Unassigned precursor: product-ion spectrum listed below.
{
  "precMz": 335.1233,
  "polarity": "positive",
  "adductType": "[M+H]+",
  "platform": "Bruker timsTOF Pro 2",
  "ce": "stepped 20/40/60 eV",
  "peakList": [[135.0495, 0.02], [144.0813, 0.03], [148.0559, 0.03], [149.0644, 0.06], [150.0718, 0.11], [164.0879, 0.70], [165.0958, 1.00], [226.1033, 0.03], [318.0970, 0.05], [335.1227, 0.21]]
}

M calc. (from [M+H]+): 335.1233 - 1.0073 = 334.1160 Da
formula_candidates=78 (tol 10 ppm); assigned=C17H19FN2O2S; error=+2.7 ppm; rdbe=9
Explained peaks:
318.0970 C17H17FNO2S+, loss of ammonia (H3N)
164.0879 C10H11FN+, loss of C7H9NO2S
150.0718 C9H9FN+, loss of C8H11NO2S
Substructures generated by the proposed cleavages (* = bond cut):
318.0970 *S(=O)(=O)c1ccccc1CN1CCCc2cc(C)cc(F)c21
164.0879 *N1CCCc2cc(C)cc(F)c21
150.0718 *c1cc(F)c2c(c1)CCCN2*
These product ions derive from N1(Cc2ccccc2S(N)(=O)=O)CCCc2cc(C)cc(F)c21, molecular formula C17H19FN2O2S.
